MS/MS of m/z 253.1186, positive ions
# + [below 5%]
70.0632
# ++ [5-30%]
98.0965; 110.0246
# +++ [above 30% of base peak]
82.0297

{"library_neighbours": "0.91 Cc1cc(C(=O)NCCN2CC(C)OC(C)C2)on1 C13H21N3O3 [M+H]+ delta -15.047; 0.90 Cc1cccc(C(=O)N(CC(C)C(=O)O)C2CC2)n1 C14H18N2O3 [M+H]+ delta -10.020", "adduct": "[M+H]+", "neutral_mass": "252.1110", "formula": "C12H16N2O4", "fragments": "110.0246 C5H4NO2+; 98.0965 C6H12N+; 82.0297 C4H4NO+", "smiles": "Cc1ncoc1C(=O)N1CCCC(C)C1C(=O)O", "name": "3-methyl-1-(4-methyl-1,3-oxazole-5-carbonyl)piperidine-2-carboxylic acid", "instrument": "Bruker timsTOF Pro 2", "collision_energy": "60 eV"}
